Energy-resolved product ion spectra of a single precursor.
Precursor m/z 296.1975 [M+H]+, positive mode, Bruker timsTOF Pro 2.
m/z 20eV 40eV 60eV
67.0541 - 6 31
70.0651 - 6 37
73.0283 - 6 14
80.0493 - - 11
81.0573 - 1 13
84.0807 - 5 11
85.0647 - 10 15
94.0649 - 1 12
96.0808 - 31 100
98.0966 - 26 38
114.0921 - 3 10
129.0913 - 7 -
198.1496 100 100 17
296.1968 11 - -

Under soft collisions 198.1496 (C11H20NO2+) leads; under hard collisions 96.0808 (C6H10N+) leads.
FORMULA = C15H25N3O3
SMILES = CCc1nc(C2CCCN2CCOCC2CCCO2)no1
